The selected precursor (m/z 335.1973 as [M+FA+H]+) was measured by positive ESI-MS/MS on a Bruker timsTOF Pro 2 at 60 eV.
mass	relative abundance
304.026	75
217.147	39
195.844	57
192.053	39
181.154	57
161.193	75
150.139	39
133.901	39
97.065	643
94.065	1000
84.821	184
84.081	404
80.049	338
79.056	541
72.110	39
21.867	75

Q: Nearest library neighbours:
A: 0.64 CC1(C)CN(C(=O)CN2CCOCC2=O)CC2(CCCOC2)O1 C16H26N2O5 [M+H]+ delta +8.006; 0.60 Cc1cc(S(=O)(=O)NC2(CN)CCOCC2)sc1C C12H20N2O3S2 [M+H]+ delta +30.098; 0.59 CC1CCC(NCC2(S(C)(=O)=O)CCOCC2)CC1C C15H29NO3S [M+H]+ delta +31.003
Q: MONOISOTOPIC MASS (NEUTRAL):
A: 288.1838
Q: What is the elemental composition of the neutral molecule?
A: C17H24N2O2
Q: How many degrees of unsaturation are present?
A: 7
Q: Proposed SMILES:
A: C(NC(=O)NC1CC12CCOCC2)c1ccc(C)cc1C
